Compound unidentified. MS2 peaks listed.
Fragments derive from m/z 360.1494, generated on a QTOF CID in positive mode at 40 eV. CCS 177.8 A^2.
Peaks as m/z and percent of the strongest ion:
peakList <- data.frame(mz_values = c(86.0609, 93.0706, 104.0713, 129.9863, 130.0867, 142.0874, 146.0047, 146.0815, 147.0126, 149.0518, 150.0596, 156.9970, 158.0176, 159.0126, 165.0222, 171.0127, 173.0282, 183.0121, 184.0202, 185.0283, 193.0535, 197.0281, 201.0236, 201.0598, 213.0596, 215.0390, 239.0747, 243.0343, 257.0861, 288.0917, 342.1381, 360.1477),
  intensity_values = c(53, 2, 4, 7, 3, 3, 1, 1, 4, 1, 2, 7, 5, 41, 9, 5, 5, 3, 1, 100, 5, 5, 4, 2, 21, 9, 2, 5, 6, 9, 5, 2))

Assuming [M+H]+, subtracting the adduct gives 360.1494 - 1.0073 = 359.1421 Da for the neutral.
Elemental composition C16H23ClFN3O3 (+2.6 ppm, RDBE 6), picked from 71 formulas within 10 ppm.
Product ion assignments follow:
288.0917 C12H16ClFN3O2+, loss of C4H8O
257.0861 C12H15ClFN2O+, loss of C4H9NO2
215.0390 C9H9ClFN2O+, loss of C7H15NO2
213.0596 C10H11ClFN2+, loss of C6H13NO3
185.0283 C8H7ClFN2+, loss of C8H17NO3
159.0126 C6H5ClFN2+, loss of C10H19NO3
156.9970 C6H3ClFN2+, loss of C10H21NO3
129.9863 C5H2ClFN+, loss of C11H22N2O3
86.0609 C4H8NO+, loss of C12H16ClFN2O2
Which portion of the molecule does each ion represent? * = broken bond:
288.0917 *C(COCC(=O)N(C)C)CN(*)c1ncc(Cl)cc1F
257.0861 *CC1CN(c2ncc(Cl)cc2F)CC(C)(C)O1
215.0390 *OC(C)(C)CN(*)c1ncc(Cl)cc1F
213.0596 *CN(CC(*)(C)C)c1ncc(Cl)cc1F
With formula C16H23ClFN3O3, the structure that explains the spectrum is CN(C)C(=O)COCC1CN(c2ncc(Cl)cc2F)CC(C)(C)O1.
